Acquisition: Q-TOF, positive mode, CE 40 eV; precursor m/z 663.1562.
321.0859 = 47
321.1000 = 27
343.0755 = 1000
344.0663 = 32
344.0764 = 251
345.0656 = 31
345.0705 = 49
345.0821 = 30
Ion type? [2M+Na]+. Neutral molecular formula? C15H16N2O4S.
